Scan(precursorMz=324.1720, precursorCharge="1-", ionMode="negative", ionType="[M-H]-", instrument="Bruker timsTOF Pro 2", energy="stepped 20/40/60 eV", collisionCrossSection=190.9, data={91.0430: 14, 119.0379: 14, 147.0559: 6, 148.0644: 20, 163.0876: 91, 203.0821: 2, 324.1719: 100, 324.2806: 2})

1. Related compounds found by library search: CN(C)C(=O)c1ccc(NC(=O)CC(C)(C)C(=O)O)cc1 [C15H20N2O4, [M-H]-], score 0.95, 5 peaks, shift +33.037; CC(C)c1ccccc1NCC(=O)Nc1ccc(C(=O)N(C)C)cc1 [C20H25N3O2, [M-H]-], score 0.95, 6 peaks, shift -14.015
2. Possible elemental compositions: C19H23N3O2 (+0.8 ppm), C14H26F3N3S (-2.1 ppm), C12H28FN5S2 (+7.0 ppm), C11H28ClN7S (-7.0 ppm), C16H27N3O2S (-9.6 ppm); 28 CHNOPSFCl formulas within 10 ppm
3. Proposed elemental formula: C19H23N3O2
4. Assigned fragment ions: 163.0876 C9H11N2O-, 148.0644 C8H8N2O-, 147.0559 C8H7N2O-, 119.0379 C7H5NO-, 91.0430 C6H5N-
5. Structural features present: amide, aniline nitrogen, benzene ring
6. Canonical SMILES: CCc1ccccc1NCC(=O)Nc1ccc(C(=O)N(C)C)cc1
